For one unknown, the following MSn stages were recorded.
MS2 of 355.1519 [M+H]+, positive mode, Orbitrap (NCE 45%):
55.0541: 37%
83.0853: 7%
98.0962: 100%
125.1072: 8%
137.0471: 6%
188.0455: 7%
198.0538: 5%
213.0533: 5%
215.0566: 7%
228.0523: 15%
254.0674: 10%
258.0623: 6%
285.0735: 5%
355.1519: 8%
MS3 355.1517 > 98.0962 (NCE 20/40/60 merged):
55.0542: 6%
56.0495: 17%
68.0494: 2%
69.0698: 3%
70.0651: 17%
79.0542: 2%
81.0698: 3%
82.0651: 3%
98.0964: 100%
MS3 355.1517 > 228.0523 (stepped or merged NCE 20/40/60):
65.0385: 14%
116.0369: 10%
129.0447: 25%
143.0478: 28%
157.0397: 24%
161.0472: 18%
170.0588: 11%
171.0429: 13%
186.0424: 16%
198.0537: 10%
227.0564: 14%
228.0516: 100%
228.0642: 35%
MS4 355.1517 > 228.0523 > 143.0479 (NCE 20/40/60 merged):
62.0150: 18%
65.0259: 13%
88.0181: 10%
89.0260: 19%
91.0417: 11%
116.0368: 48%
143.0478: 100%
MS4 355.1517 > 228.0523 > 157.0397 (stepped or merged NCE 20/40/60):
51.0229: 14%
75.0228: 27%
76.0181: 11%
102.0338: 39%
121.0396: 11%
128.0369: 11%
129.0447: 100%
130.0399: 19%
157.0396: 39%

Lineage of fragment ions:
C17H19N6O3+ -(C11H7N5O3)-> C6H12N+
C17H19N6O3+ -(C7H13NO)-> C10H6N5O2+
- State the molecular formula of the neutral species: C17H18N6O3
- Any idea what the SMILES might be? N(c1ccc2c(c1)OCO2)c1nc2nonc2nc1N1CCCC(C)C1
- Name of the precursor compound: N-(1,3-benzodioxol-5-yl)-6-(3-methylpiperidin-1-yl)[1,2,5]oxadiazolo[3,4-b]pyrazin-5-amine
